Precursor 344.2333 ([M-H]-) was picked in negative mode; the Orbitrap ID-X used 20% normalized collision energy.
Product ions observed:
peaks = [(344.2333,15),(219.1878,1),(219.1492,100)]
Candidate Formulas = C15H32ClN7 (-0.6 ppm), C15H31F4N3O (+0.7 ppm), C20H31N3O2 (-3.0 ppm), C16H27N9 (+4.7 ppm); 7 CHNOPSFCl formulas within 5 ppm
Formula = C20H31N3O2
Smiles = CCCN(CCC)C(=O)c1ccc(NC(=O)NC2CCCCC2)cc1
